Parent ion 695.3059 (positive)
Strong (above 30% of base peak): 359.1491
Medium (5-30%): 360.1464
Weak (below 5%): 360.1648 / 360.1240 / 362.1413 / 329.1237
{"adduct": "[2M+Na]+", "formula": "C19H20N4O2", "rdbe": "12", "instrument": "Bruker timsTOF Pro 2", "collision_energy": "20 eV", "ccs": "266.9"}
